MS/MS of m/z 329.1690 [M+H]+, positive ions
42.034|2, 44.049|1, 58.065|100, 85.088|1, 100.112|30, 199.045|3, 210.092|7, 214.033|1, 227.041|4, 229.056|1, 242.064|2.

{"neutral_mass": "328.1609", "candidate_formulas": "C13H23F3N2O4 (+2.2 ppm), C19H24N2OS (+2.4 ppm), C10H25ClN6O4 (-2.6 ppm); 20 CHNOPSFCl formulas within 5 ppm", "formula": "C19H24N2OS", "class": "Organoheterocyclic compounds > Benzothiazines > Phenothiazines", "smiles": "COc1ccc2c(c1)N(CC(C)CN(C)C)c1ccccc1S2", "name": "Levomepromazine", "instrument": "Orbitrap ID-X", "collision_energy": "NCE 60%"}
